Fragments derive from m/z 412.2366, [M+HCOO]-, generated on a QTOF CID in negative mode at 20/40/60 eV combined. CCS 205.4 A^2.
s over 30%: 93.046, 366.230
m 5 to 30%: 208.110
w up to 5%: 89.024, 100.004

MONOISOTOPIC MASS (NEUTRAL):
367.2372
So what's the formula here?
C21H29N5O
Note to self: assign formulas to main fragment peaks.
366.230 C21H28N5O-; 93.046 C5H5N2-
Substructures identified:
tertiary amine, urea, benzene ring, piperidine, pyrrolidine, pyrazole
Structure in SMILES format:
CC(NC(=O)N1CCC2(CCN(Cc3ccccc3)CC2)C1)c1cn[nH]c1
